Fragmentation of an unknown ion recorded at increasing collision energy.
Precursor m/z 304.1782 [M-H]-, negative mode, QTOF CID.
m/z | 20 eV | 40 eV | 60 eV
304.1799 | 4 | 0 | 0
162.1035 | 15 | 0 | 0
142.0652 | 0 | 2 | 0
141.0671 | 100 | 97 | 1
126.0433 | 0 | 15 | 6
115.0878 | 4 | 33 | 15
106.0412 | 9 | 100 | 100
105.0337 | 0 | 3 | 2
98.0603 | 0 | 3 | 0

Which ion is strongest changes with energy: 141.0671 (C6H9N2O2-) at the low end, 106.0412 (C5H4N3-) at the high end.
Q: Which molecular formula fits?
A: C15H23N5O2
Q: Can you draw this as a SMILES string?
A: CCNC(=O)C(C)NC(=O)Nc1cc(C#N)cn1C(C)(C)C
